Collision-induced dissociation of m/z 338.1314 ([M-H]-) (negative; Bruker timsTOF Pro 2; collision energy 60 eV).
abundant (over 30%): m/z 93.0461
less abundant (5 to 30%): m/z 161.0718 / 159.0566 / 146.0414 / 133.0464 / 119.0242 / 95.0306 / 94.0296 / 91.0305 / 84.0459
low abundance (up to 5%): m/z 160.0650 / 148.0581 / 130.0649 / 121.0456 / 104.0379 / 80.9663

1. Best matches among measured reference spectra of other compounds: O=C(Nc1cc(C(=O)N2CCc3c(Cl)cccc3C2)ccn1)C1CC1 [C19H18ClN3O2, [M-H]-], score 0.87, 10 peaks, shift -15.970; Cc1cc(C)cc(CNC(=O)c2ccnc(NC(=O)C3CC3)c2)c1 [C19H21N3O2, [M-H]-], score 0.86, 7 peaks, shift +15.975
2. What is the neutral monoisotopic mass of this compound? 339.1383
3. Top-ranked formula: C19H18FN3O2
4. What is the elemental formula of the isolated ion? C19H17FN3O2-
5. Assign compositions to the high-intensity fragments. 161.0718 C9H9N2O-, 159.0566 C9H7N2O-, 146.0414 C9H5FN-, 119.0242 C6H3N2O-, 95.0306 C6H4F-, 93.0461 C5H5N2-, 91.0305 C5H3N2-, 84.0459 C4H6NO-
6. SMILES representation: O=C(Nc1cc(C(=O)N2CCc3c(F)cccc3C2)ccn1)C1CC1
